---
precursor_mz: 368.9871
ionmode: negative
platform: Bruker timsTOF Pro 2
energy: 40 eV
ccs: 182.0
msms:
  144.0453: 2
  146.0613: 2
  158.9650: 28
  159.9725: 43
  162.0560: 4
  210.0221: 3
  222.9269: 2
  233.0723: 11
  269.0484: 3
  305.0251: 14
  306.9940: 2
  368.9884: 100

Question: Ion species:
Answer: [M-H]-
Question: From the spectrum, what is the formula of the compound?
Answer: C15H12Cl2N2O3S
Question: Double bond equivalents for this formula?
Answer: 10
Question: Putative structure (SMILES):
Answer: O=S(=O)(Nc1ccc(Cl)c(Cl)c1)c1ccc2c(c1)CCC(=O)N2
